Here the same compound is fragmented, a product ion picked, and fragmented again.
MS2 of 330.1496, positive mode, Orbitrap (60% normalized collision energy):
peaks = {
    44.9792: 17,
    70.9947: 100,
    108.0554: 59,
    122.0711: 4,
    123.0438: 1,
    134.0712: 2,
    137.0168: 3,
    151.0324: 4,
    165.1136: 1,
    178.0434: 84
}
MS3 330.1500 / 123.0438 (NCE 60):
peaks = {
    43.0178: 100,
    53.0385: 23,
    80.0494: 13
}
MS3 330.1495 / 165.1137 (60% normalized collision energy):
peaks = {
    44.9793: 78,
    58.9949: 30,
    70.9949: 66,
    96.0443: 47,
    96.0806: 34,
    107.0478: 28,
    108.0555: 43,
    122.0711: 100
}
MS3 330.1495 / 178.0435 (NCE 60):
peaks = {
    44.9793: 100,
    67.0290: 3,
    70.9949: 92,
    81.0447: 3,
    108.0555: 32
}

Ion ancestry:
C15H20N7S+, minus C7H7N3S gives C8H13N4+
C15H20N7S+, minus C7H12N4 gives C8H8N3S+
Q: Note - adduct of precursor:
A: [M+H]+
Q: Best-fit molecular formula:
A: C15H19N7S
Q: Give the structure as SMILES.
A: C1(c2ncn[nH]2)CCN(Cc2csc(-c3ccn(C)n3)n2)CC1
Q: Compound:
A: 1-{[2-(1-methyl-1H-pyrazol-3-yl)-1,3-thiazol-4-yl]methyl}-4-(4H-1,2,4-triazol-3-yl)piperidine
